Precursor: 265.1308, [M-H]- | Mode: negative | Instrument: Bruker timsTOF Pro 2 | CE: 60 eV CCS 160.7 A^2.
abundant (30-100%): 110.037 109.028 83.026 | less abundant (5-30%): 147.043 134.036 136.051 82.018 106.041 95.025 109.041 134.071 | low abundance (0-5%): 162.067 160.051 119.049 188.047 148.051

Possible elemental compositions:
C12H18N4O3 (+0.7 ppm), C7H19ClN8O (+3.9 ppm), C10H23N2O4P (-5.5 ppm), C11H22O7 (+5.7 ppm); 12 CHNOPSFCl formulas within 10 ppm
State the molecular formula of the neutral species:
C12H18N4O3
Q: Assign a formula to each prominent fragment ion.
162.067 C8H8N3O-; 136.051 C6H6N3O-; 134.071 C7H8N3-; 134.036 C6H4N3O-; 110.037 C4H4N3O-; 109.041 C5H5N2O-; 106.041 C5H4N3-; 95.025 C4H3N2O-
Report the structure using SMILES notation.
CC1NC(=O)CCC1Nc1cncc(OCCO)n1
